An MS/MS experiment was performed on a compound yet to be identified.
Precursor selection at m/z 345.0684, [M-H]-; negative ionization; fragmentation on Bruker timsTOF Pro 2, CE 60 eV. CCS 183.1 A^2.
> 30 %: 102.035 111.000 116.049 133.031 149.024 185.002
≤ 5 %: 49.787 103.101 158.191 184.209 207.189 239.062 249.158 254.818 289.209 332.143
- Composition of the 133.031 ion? C5H9O2S-
- State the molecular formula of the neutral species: C14H19ClN2O4S
- From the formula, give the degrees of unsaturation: 6
- What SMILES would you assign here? COC(=O)c1ccc(S(=O)(=O)NCC2CCCNC2)cc1Cl
